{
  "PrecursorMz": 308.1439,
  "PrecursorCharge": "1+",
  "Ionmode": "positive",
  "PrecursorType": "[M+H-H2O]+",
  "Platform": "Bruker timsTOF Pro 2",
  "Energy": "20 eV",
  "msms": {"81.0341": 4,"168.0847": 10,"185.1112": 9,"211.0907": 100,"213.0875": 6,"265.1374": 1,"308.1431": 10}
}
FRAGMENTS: 211.0907 C10H15N2OS+, 185.1112 C9H17N2S+, 81.0341 C5H5O+
FORMULA: C15H23N3O3S
GROUPS: amide; methoxy; tertiary amine; morpholine; pyrrolidine; thiazole
SMILES: C1(N2CCOCC2)CN(C(=O)c2csc(COC)n2)CC1C
